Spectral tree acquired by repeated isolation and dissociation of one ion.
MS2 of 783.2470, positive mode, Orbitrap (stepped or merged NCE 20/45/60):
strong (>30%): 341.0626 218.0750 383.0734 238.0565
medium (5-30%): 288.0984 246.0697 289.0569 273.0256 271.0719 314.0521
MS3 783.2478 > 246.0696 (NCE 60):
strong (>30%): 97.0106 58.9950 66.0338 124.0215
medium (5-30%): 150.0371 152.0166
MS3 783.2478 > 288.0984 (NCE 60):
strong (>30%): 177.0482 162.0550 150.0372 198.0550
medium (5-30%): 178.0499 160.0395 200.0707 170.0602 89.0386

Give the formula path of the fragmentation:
C39H40ClN8O6S+ -(C27H28ClN5O5)-> C12H12N3OS+
C39H40ClN8O6S+ -(C25H26ClN5O2S)-> C14H14N3O4+
1. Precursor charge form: [M+H]+
2. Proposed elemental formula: C39H39ClN8O6S
3. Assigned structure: Cc1sc2c(c1C)C(c1ccc(Cl)cc1)=NC(CC(=O)NCCCCCC(=O)NCc1cccc3c1C(=O)N(C1CCC(=O)NC1=O)C3=O)c1nnc(C)n1-2
4. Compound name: PROTAC BET Degrader-10
